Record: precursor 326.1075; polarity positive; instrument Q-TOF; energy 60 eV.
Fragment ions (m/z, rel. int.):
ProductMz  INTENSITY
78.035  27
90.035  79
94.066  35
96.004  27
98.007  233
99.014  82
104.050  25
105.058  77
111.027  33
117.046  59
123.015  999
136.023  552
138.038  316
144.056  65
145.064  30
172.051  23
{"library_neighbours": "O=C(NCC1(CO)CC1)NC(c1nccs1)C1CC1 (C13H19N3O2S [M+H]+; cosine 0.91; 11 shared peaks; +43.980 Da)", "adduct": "[M+H]+", "candidate_formulas": "C8H17ClFN9S (+0.6 ppm), C16H15N5OS (+1.5 ppm), C12H21Cl2F4N (+4.6 ppm), C10H18Cl2FN7 (+5.4 ppm), C10H17ClF5N3O (+6.7 ppm); 59 CHNOPSFCl formulas within 10 ppm", "formula": "C16H15N5OS", "smiles": "O=C(NC(c1nccs1)C1CC1)c1cccc(-n2cncn2)c1"}
